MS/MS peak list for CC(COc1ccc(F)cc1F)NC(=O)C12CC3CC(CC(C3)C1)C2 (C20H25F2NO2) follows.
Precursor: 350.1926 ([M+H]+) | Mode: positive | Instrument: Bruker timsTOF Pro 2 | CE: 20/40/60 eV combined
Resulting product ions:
high (30-100%): 135.117 [C10H15+]; 350.193 [C20H26F2NO2+]
mid (5-30%): 79.054 [C6H7+]; 93.070 [C7H9+]; 107.086 [C8H11+]; 220.170 [C14H22NO+]
low (0-5%): 77.039 [C6H5+]; 91.055
CCS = 184.5
